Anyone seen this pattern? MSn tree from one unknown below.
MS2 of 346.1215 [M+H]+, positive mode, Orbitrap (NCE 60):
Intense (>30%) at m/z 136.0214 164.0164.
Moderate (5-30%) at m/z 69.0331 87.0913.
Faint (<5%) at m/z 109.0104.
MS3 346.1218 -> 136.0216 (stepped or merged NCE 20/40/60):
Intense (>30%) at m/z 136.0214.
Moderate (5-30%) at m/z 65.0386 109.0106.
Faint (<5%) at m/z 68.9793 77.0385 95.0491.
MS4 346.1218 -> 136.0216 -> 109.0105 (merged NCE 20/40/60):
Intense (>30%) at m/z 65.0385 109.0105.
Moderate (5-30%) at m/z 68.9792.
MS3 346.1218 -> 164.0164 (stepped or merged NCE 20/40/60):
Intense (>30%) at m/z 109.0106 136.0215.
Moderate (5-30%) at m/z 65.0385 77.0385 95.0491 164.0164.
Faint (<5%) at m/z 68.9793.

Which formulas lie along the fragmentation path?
C17H20N3O3S+ -(C10H14N2O3)-> C7H6NS+ -(CHN)-> C6H5S+
C17H20N3O3S+ -(C9H14N2O2)-> C8H6NOS+
{"formula": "C17H19N3O3S", "smiles": "O=C(Cn1c(=O)sc2ccccc21)N1CCN(C(=O)C2CC2)CC1"}
